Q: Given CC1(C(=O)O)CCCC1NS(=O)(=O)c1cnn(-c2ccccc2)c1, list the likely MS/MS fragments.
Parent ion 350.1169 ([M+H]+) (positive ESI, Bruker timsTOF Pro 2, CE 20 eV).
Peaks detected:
81.071;0.05 (C6H9+)
145.077;0.03 (C9H9N2+)
207.023;0.36 (C9H7N2O2S+)
224.049;0.11 (C9H10N3O2S+)
304.112;1.00 (C15H18N3O2S+)
332.106;0.17 (C16H18N3O3S+)
350.117;0.23 (C16H20N3O4S+)
